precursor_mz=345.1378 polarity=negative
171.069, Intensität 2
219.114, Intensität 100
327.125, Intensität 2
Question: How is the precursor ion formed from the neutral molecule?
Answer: [M-H]-
Question: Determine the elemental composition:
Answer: C19H23ClN2O2
Question: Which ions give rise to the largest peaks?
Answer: 219.114 C12H15N2O2-
Question: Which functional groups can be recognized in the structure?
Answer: amide; benzene ring; aryl chloride
Question: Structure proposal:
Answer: Cc1ccc(C(=O)NC2(C(N)=O)C3CC4CC(C3)CC2C4)c(Cl)c1
Question: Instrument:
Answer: Bruker timsTOF Pro 2
Question: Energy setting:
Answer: 60 eV
Question: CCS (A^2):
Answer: 182.3
